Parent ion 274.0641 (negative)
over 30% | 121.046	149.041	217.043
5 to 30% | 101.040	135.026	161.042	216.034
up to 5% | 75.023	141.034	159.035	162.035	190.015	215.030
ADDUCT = [M-H]-
FORMULA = C13H10FN3O3
GROUPS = amide, benzene ring, furan, aryl fluoride
SMILES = c1cc2oc(C(=O)Nc3nonc3C)c(C)c2cc1F
INSTRUMENT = Bruker timsTOF Pro 2
COLLISION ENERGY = 40 eV
CCS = 160.5
